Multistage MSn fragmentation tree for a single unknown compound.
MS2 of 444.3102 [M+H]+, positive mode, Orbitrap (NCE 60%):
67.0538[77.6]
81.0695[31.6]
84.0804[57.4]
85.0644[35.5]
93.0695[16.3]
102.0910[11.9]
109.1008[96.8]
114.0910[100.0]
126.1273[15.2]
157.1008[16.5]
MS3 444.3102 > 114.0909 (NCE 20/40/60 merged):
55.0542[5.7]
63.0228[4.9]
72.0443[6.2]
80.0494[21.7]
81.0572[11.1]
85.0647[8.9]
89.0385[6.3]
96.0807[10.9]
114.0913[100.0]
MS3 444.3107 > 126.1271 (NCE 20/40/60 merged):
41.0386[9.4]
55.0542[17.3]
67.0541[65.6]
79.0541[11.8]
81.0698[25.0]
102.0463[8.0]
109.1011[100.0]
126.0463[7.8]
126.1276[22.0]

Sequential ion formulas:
C27H42NO4+ -(C21H30O3)-> C6H12NO+
C27H42NO4+ -(C19H26O4)-> C8H16N+
formula	C27H41NO4
smiles	CC1=C2C(O)C3C(CC(=O)C4CC(O)CCC43C)C2CCC12OC1CC(C)CNC1C2C
name	Yibeissine
